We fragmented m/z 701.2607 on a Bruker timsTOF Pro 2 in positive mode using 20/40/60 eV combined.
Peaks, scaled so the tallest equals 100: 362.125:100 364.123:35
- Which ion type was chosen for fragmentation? [2M+Na]+
- Anyone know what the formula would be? C16H22ClN3O3
- Canonical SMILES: COc1cc(Cl)ccc1CNC(=O)N1CCCN(C(C)=O)CC1
- Any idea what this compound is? 4-acetyl-N-[(4-chloro-2-methoxyphenyl)methyl]-1,4-diazepane-1-carboxamide
